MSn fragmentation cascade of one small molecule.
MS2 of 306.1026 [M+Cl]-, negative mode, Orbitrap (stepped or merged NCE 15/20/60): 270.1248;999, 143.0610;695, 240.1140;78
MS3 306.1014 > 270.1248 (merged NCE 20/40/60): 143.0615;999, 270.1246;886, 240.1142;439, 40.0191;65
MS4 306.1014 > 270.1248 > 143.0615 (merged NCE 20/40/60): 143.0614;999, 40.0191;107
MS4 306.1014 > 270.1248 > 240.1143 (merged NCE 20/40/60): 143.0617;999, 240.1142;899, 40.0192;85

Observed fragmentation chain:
C15H17ClN3O2- -(ClH)-> C15H16N3O2- -(C6H9NO2)-> C9H7N2-
C15H17ClN3O2- -(ClH)-> C15H16N3O2- -(CH2O)-> C14H14N3O-
formula	C15H17N3O2
smiles	CC1(CNC(=O)c2cnc(-c3ccccc3)[nH]2)COC1
